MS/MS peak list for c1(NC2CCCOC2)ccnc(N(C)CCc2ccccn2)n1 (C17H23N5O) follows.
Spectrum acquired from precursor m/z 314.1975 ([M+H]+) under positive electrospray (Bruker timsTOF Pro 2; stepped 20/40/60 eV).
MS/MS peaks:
m/z (Th)	Abundance
78.034	8
106.066	77
108.056	4
125.082	20
137.083	5
209.140	100
221.140	22
314.198	76
CCS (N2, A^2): 178.4
